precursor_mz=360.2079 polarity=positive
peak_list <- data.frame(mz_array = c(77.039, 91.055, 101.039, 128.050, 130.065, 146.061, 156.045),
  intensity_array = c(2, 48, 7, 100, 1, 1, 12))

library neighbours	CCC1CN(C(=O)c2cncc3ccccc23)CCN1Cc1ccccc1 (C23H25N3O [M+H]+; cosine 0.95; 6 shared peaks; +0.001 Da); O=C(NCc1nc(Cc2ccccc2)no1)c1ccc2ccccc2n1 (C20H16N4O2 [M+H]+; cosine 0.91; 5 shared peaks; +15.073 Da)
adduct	[M+H]+
formula	C23H25N3O
diagnostic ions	91.055 = benzyl/tropylium, 77.039 = phenyl
smiles	CCN(C(=O)c1cncc2ccccc12)C1CCN(Cc2ccccc2)C1
name	N-(1-benzylpyrrolidin-3-yl)-N-ethylisoquinoline-4-carboxamide
instrument	Bruker timsTOF Pro 2
collision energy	60 eV
ccs	187.5
